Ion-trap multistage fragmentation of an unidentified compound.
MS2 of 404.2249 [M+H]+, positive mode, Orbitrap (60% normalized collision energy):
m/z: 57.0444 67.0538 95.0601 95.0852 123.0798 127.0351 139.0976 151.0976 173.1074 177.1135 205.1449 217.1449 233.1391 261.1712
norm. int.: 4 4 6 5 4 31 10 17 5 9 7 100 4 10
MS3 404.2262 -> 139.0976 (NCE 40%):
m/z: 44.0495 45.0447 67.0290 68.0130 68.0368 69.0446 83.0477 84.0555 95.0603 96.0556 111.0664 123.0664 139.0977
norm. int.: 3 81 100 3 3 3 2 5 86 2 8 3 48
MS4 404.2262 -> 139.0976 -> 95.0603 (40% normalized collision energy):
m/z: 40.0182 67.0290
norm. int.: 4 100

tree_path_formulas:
C21H28F2N5O+ -(C15H17F2NO)-> C6H11N4+ -(CH4N2)-> C5H7N2+
Which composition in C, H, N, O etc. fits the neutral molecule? C21H27F2N5O
SMILES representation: CCNc1cc(N2CCCC(CCC(=O)NCc3cc(F)cc(F)c3)C2)ncn1
